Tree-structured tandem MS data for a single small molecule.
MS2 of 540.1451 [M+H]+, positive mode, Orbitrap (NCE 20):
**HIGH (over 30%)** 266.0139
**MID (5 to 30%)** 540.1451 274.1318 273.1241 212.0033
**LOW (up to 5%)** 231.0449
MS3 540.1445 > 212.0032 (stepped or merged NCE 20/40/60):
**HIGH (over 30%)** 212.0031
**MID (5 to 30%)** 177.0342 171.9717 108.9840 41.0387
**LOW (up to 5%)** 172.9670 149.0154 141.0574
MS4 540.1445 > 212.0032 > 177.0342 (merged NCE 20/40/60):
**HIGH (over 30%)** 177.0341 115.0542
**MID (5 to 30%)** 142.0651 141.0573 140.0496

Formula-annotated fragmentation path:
C28H28Cl2N3O4+ -(C18H20N2O4)-> C10H8Cl2N+ -(Cl)-> C10H8ClN+
Formula	C28H27Cl2N3O4
Smiles	Cn1cc(C(=O)O)c2ccc(N3CCC(OCc4c(-c5c(Cl)cccc5Cl)noc4C4CC4)CC3)cc21
